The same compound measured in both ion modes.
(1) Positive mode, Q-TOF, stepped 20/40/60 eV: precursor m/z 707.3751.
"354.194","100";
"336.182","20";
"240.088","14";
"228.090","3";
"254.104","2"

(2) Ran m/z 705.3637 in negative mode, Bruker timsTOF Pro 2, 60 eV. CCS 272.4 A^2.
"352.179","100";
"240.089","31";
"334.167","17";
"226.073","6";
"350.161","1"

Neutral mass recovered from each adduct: 353.1839 from 707.3751 as [2M+H]+; 353.1855 from 705.3637 as [2M-H]-.
Elemental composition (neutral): C19H23N5O2
Annotate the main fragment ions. from the [2M+H]+ precursor, 354.194 C19H24N5O2+; 336.182 C19H22N5O+; 240.088 C12H10N5O+
Compound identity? 6-[(2-cyclohexyl-2-hydroxyethyl)amino]-1-phenyl-1H,4H,5H-pyrazolo[3,4-d]pyrimidin-4-one
What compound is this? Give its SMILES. O=c1[nH]c(NCC(O)C2CCCCC2)nc2c1cnn2-c1ccccc1
